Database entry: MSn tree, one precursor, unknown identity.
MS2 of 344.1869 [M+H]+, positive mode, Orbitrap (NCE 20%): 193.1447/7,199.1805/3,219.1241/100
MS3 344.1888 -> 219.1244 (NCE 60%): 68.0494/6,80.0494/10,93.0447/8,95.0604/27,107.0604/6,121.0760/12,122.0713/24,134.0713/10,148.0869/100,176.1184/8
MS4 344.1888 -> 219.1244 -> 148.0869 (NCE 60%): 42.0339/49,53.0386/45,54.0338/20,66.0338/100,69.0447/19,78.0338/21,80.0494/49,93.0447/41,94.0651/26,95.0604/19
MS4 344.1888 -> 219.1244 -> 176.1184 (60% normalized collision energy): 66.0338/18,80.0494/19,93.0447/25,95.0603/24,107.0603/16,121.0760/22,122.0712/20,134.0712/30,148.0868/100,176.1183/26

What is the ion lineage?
C18H23FN5O+ -(C7H8FN)-> C11H15N4O+ -(C3H5NO)-> C8H10N3+
C18H23FN5O+ -(C7H8FN)-> C11H15N4O+ -(CHNO)-> C10H14N3+
1. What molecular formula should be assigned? C18H22FN5O
2. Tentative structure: Cc1ccc(N2CCCC(NC(=O)NCc3cccc(F)c3)C2)nn1
3. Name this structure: 1-[(3-fluorophenyl)methyl]-3-[1-(6-methylpyridazin-3-yl)piperidin-3-yl]urea
